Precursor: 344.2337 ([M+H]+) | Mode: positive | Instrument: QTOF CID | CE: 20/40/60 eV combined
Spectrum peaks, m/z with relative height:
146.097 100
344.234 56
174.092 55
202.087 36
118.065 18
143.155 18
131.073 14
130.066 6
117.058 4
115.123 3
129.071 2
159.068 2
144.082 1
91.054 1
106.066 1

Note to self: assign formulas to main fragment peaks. 202.087 C12H12NO2+, 174.092 C11H12NO+, 146.097 C10H12N+, 143.155 C8H19N2+, 118.065 C8H8N+. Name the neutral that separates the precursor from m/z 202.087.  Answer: C8H18N2. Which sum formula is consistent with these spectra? C20H29N3O2. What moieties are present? amide; lactam; tertiary amine; benzene ring; pyrrolidine. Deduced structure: CCN(CC)C1CCN(C(=O)CN2C(=O)CCCc3ccccc32)C1.
